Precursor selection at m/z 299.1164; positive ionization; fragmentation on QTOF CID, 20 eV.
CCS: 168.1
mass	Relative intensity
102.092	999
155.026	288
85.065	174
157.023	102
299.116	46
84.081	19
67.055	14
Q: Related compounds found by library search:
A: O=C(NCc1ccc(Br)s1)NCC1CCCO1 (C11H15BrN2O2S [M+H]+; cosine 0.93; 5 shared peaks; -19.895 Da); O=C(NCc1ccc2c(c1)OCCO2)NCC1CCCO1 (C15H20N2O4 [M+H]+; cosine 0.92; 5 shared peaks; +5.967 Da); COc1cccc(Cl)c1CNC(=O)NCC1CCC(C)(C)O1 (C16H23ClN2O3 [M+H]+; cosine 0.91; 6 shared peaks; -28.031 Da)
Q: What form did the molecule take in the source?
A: [M+H]+
Q: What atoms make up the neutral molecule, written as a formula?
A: C14H19ClN2O3
Q: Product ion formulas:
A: 155.026 C8H8ClO+, 102.092 C5H12NO+, 85.065 C5H9O+
Q: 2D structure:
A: COc1cc(Cl)ccc1CNC(=O)NCC1CCCO1
